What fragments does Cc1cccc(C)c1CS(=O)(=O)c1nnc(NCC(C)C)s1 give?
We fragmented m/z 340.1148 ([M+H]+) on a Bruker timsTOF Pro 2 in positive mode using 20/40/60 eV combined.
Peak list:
119.0860 | 100 C9H11+
276.1533 | 41
91.0545 | 16 C7H7+
220.0907 | 9
117.0704 | 5 C9H9+
104.0621 | 4 C8H8+
103.0546 | 3 C8H7+
340.1148 | 3 C15H22N3O2S2+
77.0386 | 3 C6H5+
CCS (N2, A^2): 178.2
